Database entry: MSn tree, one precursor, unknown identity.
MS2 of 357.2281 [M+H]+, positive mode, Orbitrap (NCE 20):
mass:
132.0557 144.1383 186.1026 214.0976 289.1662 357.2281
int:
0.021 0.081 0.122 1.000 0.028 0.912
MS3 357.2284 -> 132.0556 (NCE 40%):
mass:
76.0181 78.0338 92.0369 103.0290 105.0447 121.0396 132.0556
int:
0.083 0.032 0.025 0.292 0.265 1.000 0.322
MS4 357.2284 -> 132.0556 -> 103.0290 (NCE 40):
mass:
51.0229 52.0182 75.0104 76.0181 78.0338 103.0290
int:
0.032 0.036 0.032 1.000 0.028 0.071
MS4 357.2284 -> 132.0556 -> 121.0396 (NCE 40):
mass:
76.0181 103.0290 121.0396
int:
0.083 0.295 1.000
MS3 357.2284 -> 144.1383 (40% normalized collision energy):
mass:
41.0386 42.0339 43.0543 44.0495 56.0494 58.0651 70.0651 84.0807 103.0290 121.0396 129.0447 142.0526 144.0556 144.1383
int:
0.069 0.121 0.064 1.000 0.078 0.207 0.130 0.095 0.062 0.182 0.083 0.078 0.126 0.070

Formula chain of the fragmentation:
C20H29N4O2+ -(C13H23NO2)-> C7H6N3+ -(CH3N)-> C6H3N2+
C20H29N4O2+ -(C12H11N3O)-> C8H18NO+
1. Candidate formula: C20H28N4O2
2. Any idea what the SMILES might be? CC(C)C1CN(C(=O)C2CCN(c3ccc(C#N)cn3)CC2)CCCO1
